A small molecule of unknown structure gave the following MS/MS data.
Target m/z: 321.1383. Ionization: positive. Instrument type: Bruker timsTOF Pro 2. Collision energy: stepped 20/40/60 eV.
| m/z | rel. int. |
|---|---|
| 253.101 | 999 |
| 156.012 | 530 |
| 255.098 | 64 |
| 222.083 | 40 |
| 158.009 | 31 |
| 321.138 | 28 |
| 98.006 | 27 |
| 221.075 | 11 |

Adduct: [M+H]+
Neutral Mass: 320.1307
Precursor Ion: C15H21N4O2S+
Fragments: 253.101 C12H17N2O2S+; 222.083 C11H14N2OS+; 156.012 C6H6NO2S+
Formula: C15H20N4O2S
Rdbe: 8
Groups: amide; methoxy; piperidine; pyrazole; thiazole
Smiles: COCc1nc(C(=O)N2CCCCC2Cn2cccn2)cs1
